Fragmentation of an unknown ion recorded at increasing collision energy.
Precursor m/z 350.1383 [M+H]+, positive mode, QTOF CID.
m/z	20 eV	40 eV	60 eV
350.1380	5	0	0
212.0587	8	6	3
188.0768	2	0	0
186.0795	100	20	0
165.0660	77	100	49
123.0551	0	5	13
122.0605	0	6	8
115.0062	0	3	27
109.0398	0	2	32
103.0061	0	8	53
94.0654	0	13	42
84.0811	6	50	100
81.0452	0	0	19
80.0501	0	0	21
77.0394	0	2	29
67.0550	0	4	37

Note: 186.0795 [C8H13ClN3+] is the top peak at low CE, replaced by 84.0811 [C5H10N+] once the energy is high.
Formula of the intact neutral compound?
C16H20ClN5O2
SMILES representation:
O=C(Nc1noc2c1CCCC2)N1CCC(n2cc(Cl)cn2)CC1
